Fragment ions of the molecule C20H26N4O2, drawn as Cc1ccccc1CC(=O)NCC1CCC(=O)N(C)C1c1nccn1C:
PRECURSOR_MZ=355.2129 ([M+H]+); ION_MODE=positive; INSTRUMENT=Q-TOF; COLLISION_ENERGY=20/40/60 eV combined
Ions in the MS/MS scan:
high (over 30%) | 355.2130
mid (5 to 30%) | 124.0767 / 133.0771 / 163.0877 / 194.1298 / 206.1297 / 324.1713
CCS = 183.9
